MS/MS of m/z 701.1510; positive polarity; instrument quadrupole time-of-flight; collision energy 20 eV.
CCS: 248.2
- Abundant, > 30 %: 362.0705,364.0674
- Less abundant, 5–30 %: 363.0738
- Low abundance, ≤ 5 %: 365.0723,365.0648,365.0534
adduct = [2M+Na]+
formula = C15H18ClN3O2S
